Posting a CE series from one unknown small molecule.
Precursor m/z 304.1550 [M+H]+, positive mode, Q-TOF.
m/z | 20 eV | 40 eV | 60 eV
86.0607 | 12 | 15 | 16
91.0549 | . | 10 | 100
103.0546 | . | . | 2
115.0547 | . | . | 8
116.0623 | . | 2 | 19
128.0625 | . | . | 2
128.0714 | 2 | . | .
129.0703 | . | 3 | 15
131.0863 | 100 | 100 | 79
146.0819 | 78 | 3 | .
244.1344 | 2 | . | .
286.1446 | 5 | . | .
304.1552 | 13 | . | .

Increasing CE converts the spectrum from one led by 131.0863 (C10H11+) to one led by 91.0549 (C7H7+).
Fragments: 146.0819 C6H12NO3+; 131.0863 C10H11+; 129.0703 C10H9+; 116.0623 C9H8+; 91.0549 C7H7+; 86.0607 C4H8NO+
Formula: C17H21NO4
Smiles: O=C(O)CC1COCCN1C(=O)C1CCCc2ccccc21
